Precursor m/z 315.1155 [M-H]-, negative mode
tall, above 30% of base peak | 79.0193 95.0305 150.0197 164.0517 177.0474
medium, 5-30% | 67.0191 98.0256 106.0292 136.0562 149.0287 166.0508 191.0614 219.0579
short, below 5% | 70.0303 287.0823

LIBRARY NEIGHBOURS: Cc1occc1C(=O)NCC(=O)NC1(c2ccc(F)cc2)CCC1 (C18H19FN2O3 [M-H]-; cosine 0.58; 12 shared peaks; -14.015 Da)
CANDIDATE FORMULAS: C17H17FN2O3 (+1.4 ppm), C12H21ClN6S (-2.9 ppm), C10H22F2N4OS2 (+7.8 ppm), C10H22FN2O6P (+8.9 ppm), C13H13FN8O (+9.9 ppm); 52 CHNOPSFCl formulas within 10 ppm
FORMULA: C17H17FN2O3
GROUPS: amide, benzene ring, furan, aryl fluoride
SMILES: O=C(CNC(=O)c1ccco1)NC1(c2ccc(F)cc2)CCC1
INSTRUMENT: Bruker timsTOF Pro 2
COLLISION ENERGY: 40 eV
CCS: 176.0
